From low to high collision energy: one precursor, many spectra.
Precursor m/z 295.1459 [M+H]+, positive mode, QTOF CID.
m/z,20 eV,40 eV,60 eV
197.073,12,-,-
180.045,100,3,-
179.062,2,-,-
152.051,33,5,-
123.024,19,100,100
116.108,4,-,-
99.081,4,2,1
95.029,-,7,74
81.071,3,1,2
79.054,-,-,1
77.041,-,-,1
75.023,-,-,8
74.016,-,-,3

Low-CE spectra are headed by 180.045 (C9H7FNO2+); high-CE spectra are headed by 123.024 (C7H4FO+).
Question: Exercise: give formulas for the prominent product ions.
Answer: 197.073 C9H10FN2O2+, 180.045 C9H7FNO2+, 152.051 C8H7FNO+, 123.024 C7H4FO+, 95.029 C6H4F+
Question: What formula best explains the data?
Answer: C15H19FN2O3
Question: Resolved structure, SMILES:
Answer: CC1(NC(=O)CNC(=O)c2cccc(F)c2)CCOCC1
